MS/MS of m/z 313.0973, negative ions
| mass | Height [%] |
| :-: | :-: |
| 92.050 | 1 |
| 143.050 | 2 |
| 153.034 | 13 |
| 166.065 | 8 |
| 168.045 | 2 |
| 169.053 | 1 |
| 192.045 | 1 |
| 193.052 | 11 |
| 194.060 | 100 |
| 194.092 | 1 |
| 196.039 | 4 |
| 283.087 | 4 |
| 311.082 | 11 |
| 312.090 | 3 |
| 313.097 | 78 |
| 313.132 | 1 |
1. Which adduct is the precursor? [M-H]-
2. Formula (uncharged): C20H14N2O2
3. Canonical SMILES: O=C(Nc1ccccc1)c1ccc2noc(-c3ccccc3)c2c1
4. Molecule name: N,3-diphenyl-2,1-benzoxazole-5-carboxamide
5. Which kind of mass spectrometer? Orbitrap ID-X
6. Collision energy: merged NCE 20/30/60
